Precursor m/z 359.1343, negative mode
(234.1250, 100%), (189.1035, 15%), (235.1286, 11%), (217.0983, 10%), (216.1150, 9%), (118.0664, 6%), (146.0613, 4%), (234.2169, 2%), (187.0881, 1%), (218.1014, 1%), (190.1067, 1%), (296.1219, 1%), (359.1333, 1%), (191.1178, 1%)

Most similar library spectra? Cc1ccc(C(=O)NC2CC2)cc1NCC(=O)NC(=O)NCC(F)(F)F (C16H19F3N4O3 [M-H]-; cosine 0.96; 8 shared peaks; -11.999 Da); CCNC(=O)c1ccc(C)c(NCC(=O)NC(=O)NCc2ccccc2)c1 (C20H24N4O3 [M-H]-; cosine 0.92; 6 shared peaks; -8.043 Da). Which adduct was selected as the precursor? [M-H]-. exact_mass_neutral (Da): 360.1409. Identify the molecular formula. C15H19F3N4O3. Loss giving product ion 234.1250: C3H2F3NO. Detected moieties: amide; imide; aniline nitrogen; urea; benzene ring; trifluoromethyl. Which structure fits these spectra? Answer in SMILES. CCNC(=O)c1ccc(C)c(NCC(=O)NC(=O)NCC(F)(F)F)c1. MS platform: Bruker timsTOF Pro 2. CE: 20/40/60 eV combined. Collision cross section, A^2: 181.8.
